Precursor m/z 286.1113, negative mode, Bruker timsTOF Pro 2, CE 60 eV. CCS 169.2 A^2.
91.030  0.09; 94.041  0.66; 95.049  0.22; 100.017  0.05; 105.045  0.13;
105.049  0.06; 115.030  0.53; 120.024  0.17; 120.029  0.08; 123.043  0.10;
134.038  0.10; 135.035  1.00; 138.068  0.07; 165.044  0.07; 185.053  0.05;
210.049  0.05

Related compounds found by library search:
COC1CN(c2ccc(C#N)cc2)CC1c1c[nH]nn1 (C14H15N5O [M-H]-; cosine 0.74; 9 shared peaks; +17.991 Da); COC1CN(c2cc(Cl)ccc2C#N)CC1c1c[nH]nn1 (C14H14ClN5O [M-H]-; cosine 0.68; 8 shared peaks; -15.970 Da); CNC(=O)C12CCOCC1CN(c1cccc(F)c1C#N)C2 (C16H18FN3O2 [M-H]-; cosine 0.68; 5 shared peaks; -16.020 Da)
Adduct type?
[M-H]-
What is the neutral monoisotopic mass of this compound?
287.1182
Formula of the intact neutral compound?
C14H14FN5O
Proposed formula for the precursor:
C14H13FN5O-
Identify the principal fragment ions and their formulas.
135.035 C7H4FN2-, 134.038 C6H4N3O-, 123.043 C5H5N3O-, 120.024 C7H3FN-, 115.030 C7H3N2-, 105.045 C6H5N2-, 94.041 C4H4N3-, 91.030 C5H3N2-
Any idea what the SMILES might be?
COC1CN(c2cccc(F)c2C#N)CC1c1c[nH]nn1
What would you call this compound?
2-fluoro-6-[(3S,4S)-3-methoxy-4-(1H-1,2,3-triazol-4-yl)pyrrolidin-1-yl]benzonitrile
